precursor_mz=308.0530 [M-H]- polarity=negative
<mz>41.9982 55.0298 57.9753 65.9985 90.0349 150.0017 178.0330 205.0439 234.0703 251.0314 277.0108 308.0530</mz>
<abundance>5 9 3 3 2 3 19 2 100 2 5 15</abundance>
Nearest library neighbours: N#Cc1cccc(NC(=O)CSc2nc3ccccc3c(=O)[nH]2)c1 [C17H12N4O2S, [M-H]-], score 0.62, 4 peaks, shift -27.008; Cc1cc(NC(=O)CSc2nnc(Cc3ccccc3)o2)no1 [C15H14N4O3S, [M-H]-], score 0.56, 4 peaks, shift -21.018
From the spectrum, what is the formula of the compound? C13H15N3O2S2
Which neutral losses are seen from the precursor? CH5N (methylamine) to 277.0108
Which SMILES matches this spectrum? CNC(=O)CSc1nc2sc3c(c2c(=O)[nH]1)CCCC3
Can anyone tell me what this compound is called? N-methyl-2-[(4-oxo-5,6,7,8-tetrahydro-3H-[1]benzothiolo[2,3-d]pyrimidin-2-yl)sulfanyl]acetamide
Instrument: Orbitrap ID-X, MSn scans merged into one pseudo-MS2
CE: NCE 20/30/40/60 merged
